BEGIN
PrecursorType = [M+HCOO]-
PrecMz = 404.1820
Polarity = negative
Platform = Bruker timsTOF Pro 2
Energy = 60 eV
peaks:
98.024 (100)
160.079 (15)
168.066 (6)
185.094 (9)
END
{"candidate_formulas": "C19H25N3O4 (-2.0 ppm), C12H22FN9O3 (+2.3 ppm), C19H28ClF2NO (+2.9 ppm); 50 CHNOPSFCl formulas within 10 ppm", "formula": "C19H25N3O4", "groups": "amide, lactam, methoxy, benzene ring, pyrrolidine", "smiles": "COCCN1CC(C(=O)N2CC(C(N)=O)C(c3ccccc3)C2)CC1=O", "name": "rac-(3R,4S)-1-[1-(2-methoxyethyl)-5-oxopyrrolidine-3-carbonyl]-4-phenylpyrrolidine-3-carboxamide"}
